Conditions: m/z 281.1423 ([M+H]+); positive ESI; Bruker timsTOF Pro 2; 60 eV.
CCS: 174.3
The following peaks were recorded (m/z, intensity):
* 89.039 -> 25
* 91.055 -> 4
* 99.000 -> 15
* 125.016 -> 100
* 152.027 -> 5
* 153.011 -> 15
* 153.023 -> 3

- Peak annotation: 153.011 C8H6ClO+; 125.016 C7H6Cl+; 89.039 C7H5+
- Loss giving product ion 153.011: C7H16N2
- Molecular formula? C15H21ClN2O
- Groups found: amide, primary amine, benzene ring, aryl chloride
- Inferred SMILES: Cc1cc(Cl)cc(C(=O)NC(CN)C2CCCC2)c1
